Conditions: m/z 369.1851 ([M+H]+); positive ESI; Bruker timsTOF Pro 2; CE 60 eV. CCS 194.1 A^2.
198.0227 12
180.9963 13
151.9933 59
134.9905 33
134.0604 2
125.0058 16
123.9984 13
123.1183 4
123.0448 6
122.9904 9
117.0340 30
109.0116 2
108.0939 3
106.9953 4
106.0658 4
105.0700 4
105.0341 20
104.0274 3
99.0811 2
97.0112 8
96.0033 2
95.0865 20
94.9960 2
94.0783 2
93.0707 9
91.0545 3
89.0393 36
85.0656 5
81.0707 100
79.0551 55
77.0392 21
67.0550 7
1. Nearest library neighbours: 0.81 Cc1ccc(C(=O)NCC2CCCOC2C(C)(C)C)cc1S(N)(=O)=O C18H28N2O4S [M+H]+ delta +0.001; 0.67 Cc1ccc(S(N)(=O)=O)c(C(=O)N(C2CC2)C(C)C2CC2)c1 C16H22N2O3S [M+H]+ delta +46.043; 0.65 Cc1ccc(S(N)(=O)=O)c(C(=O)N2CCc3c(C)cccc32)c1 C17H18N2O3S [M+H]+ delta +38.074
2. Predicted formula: C18H28N2O4S
3. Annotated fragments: 151.9933 C7H4O2S+, 81.0707 C6H9+, 79.0551 C6H7+
4. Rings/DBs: 6
5. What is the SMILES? O=C(NC1C(C)C(OC)C1(CC)CC)c1cc(C)ccc1S(N)(=O)=O
